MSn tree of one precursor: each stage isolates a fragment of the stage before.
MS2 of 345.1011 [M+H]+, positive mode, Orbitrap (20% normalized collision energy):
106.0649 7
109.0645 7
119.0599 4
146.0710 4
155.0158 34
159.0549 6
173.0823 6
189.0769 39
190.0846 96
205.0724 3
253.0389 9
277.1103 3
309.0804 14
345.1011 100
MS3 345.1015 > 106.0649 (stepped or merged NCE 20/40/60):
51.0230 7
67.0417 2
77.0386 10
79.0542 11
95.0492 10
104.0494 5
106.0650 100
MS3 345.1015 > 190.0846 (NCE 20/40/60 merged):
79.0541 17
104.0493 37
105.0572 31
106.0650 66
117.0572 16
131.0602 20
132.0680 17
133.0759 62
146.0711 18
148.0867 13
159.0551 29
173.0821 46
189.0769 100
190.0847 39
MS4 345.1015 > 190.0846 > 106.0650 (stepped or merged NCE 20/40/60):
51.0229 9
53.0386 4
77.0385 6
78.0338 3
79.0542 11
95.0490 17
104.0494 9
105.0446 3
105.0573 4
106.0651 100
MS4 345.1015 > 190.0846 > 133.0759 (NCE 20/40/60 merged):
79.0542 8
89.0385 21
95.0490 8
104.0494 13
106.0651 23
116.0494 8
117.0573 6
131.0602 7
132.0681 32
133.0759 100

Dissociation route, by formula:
C16H17N4O3S+ -(C9H9N3O3S)-> C7H8N+
C16H17N4O3S+ -(C7H7O2S)-> C9H10N4O+ -(C2H2N3O)-> C7H8N+
- What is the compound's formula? C16H16N4O3S
- Predicted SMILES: S(=O)(=O)(Nc1cccc(-n2cn[nH]c2=O)c1C)c1ccc(C)cc1
